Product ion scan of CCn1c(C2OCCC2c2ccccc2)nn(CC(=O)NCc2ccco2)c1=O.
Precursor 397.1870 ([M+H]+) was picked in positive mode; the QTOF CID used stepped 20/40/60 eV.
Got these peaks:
质荷比|相对强度
81.034|100
397.187|16
272.139|10
147.081|8
300.135|4
91.055|3
CCS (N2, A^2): 194.2
